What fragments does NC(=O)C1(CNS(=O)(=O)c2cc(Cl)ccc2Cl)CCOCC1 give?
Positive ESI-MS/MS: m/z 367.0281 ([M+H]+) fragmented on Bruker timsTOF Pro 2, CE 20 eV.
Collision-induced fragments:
97.0656 60 C6H9O+
113.0842 14 C6H11NO+
291.9965 100 C11H12Cl2NO2S+
322.0069 56 C12H14Cl2NO3S+
350.0025 27 C13H14Cl2NO4S+
367.0279 10 C13H17Cl2N2O4S+
